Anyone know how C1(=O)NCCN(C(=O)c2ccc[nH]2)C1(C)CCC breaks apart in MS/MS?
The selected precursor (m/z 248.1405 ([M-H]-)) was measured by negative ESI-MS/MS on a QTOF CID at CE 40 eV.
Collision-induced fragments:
big peaks [>30%]:
66.0352 [C4H4N-] 91.0304 [C5H3N2-] 186.0677 [C10H8N3O-] 187.0752
mid-size peaks [5-30%]:
93.0211 [C5H3NO-] 105.0461 [C6H5N2-] 109.0412 [C5H5N2O-] 110.0242 111.0564 [C5H7N2O-] 135.0569 [C7H7N2O-] 152.0807 [C7H10N3O-] 155.1182 [C8H15N2O-] 160.0508 [C8H6N3O-] 160.0632 [C9H8N2O-] 161.0584 215.1097
small peaks [<5%]:
144.0669 [C9H8N2-] 172.1000 [C11H12N2-] 186.1069 187.1237 [C12H15N2-]
CCS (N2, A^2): 158.3
